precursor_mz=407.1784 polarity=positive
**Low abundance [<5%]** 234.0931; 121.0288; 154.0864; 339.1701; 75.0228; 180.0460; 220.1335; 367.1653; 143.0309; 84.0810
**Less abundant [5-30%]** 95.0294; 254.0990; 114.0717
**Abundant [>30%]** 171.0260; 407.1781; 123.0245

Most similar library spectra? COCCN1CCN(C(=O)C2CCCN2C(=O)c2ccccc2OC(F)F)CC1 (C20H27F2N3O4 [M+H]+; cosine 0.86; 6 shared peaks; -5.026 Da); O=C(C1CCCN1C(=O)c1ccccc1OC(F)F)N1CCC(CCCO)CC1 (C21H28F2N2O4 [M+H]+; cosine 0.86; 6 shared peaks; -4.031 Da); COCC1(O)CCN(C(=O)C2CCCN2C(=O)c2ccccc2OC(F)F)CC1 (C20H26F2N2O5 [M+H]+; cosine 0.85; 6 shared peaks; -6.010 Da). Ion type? [M+H]+. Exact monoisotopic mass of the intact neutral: 406.1704. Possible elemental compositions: C15H30Cl2F2N4O2 (-0.7 ppm), C24H26N2O2S (-0.9 ppm), C21H24F2N2O4 (+1.7 ppm), C13H32Cl2N6O2S (+6.6 ppm), C18H24FN6O2P (+7.1 ppm); 141 CHNOPSFCl formulas within 10 ppm. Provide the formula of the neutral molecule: C21H24F2N2O4. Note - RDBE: 10. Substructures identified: amide; methoxy; aniline nitrogen; benzene ring; piperidine. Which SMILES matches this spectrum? COc1cc(NC2CCCN(C(=O)c3ccccc3OC(F)F)C2)cc(OC)c1. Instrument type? Bruker timsTOF Pro 2. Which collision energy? 20/40/60 eV combined. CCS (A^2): 191.1.
